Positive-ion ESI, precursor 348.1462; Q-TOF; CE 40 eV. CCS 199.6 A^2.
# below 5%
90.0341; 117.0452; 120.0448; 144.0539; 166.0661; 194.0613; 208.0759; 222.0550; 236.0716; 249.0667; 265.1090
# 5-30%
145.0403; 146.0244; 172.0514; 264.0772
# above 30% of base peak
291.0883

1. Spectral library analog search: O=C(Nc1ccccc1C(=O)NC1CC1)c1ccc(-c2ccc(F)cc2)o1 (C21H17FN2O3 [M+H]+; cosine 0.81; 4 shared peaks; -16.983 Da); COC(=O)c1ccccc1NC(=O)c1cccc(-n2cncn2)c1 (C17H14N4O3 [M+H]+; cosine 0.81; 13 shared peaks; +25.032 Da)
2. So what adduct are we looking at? [M+H]+
3. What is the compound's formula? C19H17N5O2
4. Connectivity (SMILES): O=C(Nc1ccccc1C(=O)NC1CC1)c1ccc(-n2cncn2)cc1
5. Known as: N-[2-(cyclopropylcarbamoyl)phenyl]-4-(1H-1,2,4-triazol-1-yl)benzamide
